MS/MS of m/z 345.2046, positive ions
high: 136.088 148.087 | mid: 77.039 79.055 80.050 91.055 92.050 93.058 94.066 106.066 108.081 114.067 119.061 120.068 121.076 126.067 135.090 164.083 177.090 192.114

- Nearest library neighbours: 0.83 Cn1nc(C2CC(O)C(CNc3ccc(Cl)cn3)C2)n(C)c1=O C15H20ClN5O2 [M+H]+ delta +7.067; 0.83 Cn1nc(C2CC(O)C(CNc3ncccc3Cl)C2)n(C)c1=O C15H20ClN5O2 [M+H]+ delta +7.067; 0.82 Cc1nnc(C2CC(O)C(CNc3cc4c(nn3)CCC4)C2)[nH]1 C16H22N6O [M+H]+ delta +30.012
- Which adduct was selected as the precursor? [M+H]+
- Molecule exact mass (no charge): 344.1961
- What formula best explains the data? C17H24N6O2
- Proposed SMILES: Cn1nc(C2CC(O)C(CNc3cc4c(nn3)CCC4)C2)n(C)c1=O
- Instrument: Bruker timsTOF Pro 2
- Collision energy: 60 eV
